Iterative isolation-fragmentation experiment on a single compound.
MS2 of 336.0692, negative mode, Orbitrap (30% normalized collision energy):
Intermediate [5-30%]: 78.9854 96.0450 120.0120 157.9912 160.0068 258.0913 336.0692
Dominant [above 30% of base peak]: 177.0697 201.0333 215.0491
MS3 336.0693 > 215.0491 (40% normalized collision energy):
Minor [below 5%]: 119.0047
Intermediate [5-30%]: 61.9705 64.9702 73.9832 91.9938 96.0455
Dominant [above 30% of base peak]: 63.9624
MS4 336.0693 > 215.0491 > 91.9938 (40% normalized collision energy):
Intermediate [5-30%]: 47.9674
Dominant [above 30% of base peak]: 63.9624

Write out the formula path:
C11H18N3O5S2- -(C3H7NO2S)-> C8H11N2O3S- -(C6H7N2O)-> C2H4O2S-
ADDUCT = [M-H]-
FORMULA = C11H19N3O5S2
SMILES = Cc1cc(CS(=O)(=O)N2CCN(S(C)(=O)=O)C(C)C2)on1
